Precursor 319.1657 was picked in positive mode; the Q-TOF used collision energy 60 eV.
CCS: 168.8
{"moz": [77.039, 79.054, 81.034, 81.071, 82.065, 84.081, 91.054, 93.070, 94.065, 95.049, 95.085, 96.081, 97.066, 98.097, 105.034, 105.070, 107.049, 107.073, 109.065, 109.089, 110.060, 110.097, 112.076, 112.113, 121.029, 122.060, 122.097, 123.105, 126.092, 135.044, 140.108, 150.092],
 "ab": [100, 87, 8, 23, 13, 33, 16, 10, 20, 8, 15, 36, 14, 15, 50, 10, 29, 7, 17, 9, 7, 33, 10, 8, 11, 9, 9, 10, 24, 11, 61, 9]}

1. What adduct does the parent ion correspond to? [M+H]+
2. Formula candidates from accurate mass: C9H24ClFN6O3 (+0.6 ppm), C8H24FN6O4P (+1.1 ppm), C17H22N2O4 (+1.5 ppm), C13H18N8O2 (+9.9 ppm); 34 CHNOPSFCl formulas within 10 ppm
3. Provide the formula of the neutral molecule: C17H22N2O4
4. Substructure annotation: amide; benzene ring; piperidine
5. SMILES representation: NC(=O)c1cccc(OCC(=O)N2CCCC3(CCOC3)C2)c1
